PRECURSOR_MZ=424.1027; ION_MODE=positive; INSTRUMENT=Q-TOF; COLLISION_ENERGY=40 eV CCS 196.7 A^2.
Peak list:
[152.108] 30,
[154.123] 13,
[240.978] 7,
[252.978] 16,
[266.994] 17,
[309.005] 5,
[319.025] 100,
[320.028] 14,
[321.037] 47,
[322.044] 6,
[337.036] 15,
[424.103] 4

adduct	[M+H]+
formula	C19H23BrFN3O2
precursor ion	C19H24BrFN3O2+
groups	alcohol; tertiary amine; benzene ring; pyridine; piperidine; morpholine; aryl fluoride
smiles	OC1(CN2CCOCC2)CCN(c2ccc3cc(Br)c(F)cc3n2)CC1
name	1-(6-bromo-7-fluoroquinolin-2-yl)-4-[(morpholin-4-yl)methyl]piperidin-4-ol
